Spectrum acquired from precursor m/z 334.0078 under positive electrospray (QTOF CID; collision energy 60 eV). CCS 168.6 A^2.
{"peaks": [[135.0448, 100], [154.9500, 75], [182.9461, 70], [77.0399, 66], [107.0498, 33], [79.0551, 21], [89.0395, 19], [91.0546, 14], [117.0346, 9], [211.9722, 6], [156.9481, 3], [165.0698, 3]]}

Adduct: [M+H]+. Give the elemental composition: C15H12BrNO3. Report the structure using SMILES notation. O=C(O)c1cccc(CNC(=O)c2ccccc2Br)c1.
